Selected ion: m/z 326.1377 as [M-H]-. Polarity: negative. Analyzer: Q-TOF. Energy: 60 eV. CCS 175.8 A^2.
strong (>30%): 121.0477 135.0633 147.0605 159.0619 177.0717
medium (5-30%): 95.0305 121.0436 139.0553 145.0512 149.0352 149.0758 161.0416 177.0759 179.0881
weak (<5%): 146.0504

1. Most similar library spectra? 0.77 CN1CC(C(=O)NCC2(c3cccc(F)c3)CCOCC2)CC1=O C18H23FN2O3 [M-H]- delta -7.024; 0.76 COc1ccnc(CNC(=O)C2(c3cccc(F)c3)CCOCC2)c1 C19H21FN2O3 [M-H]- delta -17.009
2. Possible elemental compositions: C17H20F3NO2 (+1.1 ppm), C9H23Cl2N9 (-1.1 ppm), C11H22FN3O7 (+2.4 ppm), C20H19F2NO (+4.6 ppm), C13H27Cl2N3O2 (-9.3 ppm); 43 CHNOPSFCl formulas within 10 ppm
3. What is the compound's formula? C17H20F3NO2
4. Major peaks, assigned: 179.0881 C11H12FO-; 177.0717 C11H10FO-; 159.0619 C11H8F-; 149.0758 C10H10F-; 147.0605 C10H8F-; 139.0553 C11H7-; 121.0477 C5H7F2O-; 95.0305 C6H4F-
5. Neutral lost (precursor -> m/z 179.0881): C6H7F2NO
6. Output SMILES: O=C(NCC1(c2cccc(F)c2)CCOCC1)C1CC1C(F)F
